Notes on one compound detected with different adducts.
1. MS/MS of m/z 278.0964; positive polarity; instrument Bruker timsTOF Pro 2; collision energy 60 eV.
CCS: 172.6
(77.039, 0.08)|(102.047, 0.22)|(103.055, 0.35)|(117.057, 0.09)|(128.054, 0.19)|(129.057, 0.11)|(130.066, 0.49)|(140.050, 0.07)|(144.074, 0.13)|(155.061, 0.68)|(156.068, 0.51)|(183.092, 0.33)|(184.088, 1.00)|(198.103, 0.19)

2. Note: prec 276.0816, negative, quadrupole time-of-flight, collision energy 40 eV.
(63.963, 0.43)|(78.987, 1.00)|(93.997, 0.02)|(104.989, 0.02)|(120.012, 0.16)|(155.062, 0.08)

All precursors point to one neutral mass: 277.0891 from 278.0964 as [M+H]+; 277.0889 from 276.0816 as [M-H]-.
{"formula": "C13H15N3O2S", "fragments": "from the [M-H]- precursor, 155.062 C10H7N2-, 120.012 C3H6NO2S-, 78.987 CH3O2S-, 63.963 O2S-", "name": "N-{1-[4-(pyrimidin-5-yl)phenyl]ethyl}methanesulfonamide", "smiles": "CC(NS(C)(=O)=O)c1ccc(-c2cncnc2)cc1"}
